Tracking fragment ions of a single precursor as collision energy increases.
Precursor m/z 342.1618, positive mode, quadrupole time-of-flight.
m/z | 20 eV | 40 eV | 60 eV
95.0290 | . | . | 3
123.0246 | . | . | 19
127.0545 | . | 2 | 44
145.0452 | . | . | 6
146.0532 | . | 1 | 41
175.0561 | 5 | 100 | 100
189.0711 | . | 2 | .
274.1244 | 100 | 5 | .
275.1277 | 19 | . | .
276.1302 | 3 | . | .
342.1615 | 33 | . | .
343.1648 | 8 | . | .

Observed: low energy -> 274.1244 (C16H17FNO2+) base peak; high energy -> 175.0561 (C11H8FO+) base peak.
{"adduct": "[M+H]+", "fragments": "274.1244 C16H17FNO2+; 175.0561 C11H8FO+; 146.0532 C10H7F+; 127.0545 C10H7+", "formula": "C19H20FN3O2", "smiles": "Fc1ccccc1-c1ccc(CCC(=O)NCCCn2ccnc2)o1", "name": "3-[5-(2-fluorophenyl)furan-2-yl]-N-[3-(1H-imidazol-1-yl)propyl]propanamide"}
